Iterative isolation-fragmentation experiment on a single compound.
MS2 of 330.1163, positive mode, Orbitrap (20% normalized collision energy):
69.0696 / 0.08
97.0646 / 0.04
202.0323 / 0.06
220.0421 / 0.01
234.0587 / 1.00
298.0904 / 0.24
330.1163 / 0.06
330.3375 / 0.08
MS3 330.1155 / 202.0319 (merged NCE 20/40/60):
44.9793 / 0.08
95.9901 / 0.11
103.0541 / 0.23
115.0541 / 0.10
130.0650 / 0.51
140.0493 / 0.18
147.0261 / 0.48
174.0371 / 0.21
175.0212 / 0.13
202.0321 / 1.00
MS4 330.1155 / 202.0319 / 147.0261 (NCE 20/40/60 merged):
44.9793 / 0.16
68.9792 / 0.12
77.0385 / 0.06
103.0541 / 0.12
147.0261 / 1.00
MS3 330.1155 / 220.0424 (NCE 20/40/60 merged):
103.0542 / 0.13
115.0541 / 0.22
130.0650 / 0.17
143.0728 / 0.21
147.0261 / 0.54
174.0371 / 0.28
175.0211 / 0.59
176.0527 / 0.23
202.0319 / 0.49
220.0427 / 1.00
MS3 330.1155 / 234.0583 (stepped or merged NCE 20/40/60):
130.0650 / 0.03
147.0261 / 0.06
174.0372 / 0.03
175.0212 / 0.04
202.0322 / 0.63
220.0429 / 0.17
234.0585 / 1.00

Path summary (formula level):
C18H20NO3S+, minus C7H12O2 gives C11H8NOS+, minus C2HNO gives C9H7S+
C18H20NO3S+, minus C7H10O gives C11H10NO2S+
C18H20NO3S+, minus C6H8O gives C12H12NO2S+
ADDUCT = [M+H]+
FORMULA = C18H19NO3S
SMILES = COC(=O)c1cc(-c2ccccc2)sc1NC(=O)C1CCCC1
